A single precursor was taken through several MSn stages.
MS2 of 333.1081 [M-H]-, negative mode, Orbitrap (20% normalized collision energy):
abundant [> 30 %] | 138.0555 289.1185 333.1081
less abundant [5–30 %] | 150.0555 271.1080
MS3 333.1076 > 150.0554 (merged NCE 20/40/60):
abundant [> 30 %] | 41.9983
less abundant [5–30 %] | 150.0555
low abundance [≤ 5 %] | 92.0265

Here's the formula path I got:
C16H17N2O6- -(C8H9NO4)-> C8H8NO2-
Based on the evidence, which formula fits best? C16H18N2O6
Annotation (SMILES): COc1cccc(C(=O)NC2CC(N)(C(=O)O)C3C(C(=O)O)C23)c1
